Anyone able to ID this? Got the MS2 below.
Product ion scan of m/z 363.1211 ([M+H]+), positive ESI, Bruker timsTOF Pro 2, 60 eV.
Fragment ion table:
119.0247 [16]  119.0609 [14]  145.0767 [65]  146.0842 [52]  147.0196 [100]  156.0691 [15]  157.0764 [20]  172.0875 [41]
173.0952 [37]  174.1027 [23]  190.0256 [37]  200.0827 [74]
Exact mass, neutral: 362.1127. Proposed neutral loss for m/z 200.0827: C7H5N3O2. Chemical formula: C18H14N6O3. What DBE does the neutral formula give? 15. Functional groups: amide; benzene ring; pyridine; imidazole; pyrimidine. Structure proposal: Cn1ccnc1-c1cccc(NC(=O)c2cnc3[nH]c(=O)[nH]c(=O)c3c2)c1.
